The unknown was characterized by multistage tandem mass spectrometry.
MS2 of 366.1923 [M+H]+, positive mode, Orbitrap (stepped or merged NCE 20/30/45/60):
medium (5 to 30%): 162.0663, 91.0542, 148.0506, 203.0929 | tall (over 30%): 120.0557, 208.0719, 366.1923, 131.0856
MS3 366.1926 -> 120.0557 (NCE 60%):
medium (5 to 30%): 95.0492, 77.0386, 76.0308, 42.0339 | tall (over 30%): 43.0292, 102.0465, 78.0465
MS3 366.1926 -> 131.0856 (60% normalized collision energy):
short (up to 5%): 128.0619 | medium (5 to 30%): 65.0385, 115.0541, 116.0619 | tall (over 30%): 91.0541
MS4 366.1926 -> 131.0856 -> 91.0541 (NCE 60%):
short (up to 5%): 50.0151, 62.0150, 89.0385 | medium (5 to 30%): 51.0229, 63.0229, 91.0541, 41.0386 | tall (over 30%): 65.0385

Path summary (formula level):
C20H24N5O2+ -(C14H18N2O2)-> C6H6N3+
C20H24N5O2+ -(C10H13N5O2)-> C10H11+ -(C3H4)-> C7H7+
{"formula": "C20H23N5O2", "smiles": "Cc1oc(-c2cnn(C)c2)nc1C(=O)N1CC(CN)C(c2ccccc2)C1"}
